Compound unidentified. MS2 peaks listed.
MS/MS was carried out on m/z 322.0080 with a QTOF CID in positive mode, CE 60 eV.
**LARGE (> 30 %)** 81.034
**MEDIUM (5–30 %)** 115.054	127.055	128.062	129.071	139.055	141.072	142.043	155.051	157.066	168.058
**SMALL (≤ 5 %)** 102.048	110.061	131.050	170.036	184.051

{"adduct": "[M+H-H2O]+", "formula": "C14H14BrNO4", "groups": "amide; alcohol; benzene ring; furan; aryl bromide", "smiles": "O=C(COc1ccc(Br)cc1CO)NCc1ccco1"}
